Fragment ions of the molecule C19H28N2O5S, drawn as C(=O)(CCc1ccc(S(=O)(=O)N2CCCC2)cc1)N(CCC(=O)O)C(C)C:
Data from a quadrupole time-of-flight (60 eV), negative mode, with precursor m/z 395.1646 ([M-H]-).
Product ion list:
mz:103.055 ab:34
mz:119.050 ab:19
mz:130.088 ab:27
mz:131.049 ab:3
mz:134.028 ab:21
mz:139.994 ab:11
mz:166.010 ab:4
mz:167.017 ab:100
mz:189.115 ab:5
mz:194.003 ab:3
mz:210.059 ab:10
Ion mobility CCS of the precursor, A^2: 187.1
